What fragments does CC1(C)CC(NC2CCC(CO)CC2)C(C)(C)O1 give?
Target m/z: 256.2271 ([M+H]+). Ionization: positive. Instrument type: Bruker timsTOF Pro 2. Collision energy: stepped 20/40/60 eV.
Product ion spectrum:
intense (>30%): 200.1651 [C11H22NO2+]. moderate (5-30%): 67.0548 [C5H7+] 70.0653 [C4H8N+] 88.0760 [C4H10NO+] 95.0862 [C7H11+] 182.1540 [C11H20NO+] 256.2274 [C15H30NO2+]. faint (<5%): 93.0704 [C7H9+].
